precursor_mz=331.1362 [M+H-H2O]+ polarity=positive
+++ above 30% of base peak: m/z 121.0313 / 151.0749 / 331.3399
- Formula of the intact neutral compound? C19H24O4S
- Write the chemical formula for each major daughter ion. 121.0313 C4H9O2S+
- Assigned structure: Cc1cc(OCCCS(C)(=O)=O)cc(C)c1-c1cccc(CO)c1
- MS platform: Orbitrap ID-X
- Which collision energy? NCE 30%
